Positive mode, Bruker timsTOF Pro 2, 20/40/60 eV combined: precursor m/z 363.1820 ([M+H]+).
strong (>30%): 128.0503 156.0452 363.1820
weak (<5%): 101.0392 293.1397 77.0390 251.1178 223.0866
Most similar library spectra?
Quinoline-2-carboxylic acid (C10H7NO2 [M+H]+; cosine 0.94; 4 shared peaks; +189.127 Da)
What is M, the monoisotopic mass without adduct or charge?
362.1743
Possible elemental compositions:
C21H22N4O2 (+1.2 ppm), C17H27FO7 (+1.8 ppm), C14H19FN10O (+5.5 ppm), C14H27N4O5P (+7.8 ppm), C11H26N10S2 (-10.0 ppm); 68 CHNOPSFCl formulas within 10 ppm
What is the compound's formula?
C21H22N4O2
Peak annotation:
293.1397 C17H17N4O+, 156.0452 C10H6NO+, 128.0503 C9H6N+
Equivalents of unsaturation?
13
Name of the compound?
rac-4-[(1R,5R)-1-[5-(propan-2-yl)-1,3,4-oxadiazol-2-yl]-2-azabicyclo[3.2.0]heptane-2-carbonyl]isoquinoline
Structure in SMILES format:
C(C)(C)c1nnc(C23CCC2CCN3C(=O)c2cncc3ccccc23)o1
